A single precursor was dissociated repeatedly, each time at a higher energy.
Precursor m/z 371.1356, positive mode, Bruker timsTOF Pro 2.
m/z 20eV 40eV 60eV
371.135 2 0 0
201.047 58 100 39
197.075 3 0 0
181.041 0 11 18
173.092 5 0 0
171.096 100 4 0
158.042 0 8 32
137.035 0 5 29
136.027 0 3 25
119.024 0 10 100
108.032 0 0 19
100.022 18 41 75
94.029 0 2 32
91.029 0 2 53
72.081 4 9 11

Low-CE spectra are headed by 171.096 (C8H15N2S+); high-CE spectra are headed by 119.024 (C6H3N2O+).
- How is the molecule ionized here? [M+H]+
- What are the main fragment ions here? 201.047 C8H7F2N2O2+, 181.041 C8H6FN2O2+, 171.096 C8H15N2S+, 158.042 C7H6F2NO+, 137.035 C6H5N2O2+, 136.027 C6H4N2O2+, 119.024 C6H3N2O+, 108.032 C5H4N2O+
- Formula: C16H20F2N4O2S
- Proposed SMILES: CC(C)N(CCc1nccs1)C(=O)Nc1cccc(OCC(F)F)n1
- Identify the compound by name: 1-[6-(2,2-difluoroethoxy)pyridin-2-yl]-3-(propan-2-yl)-3-[2-(1,3-thiazol-2-yl)ethyl]urea
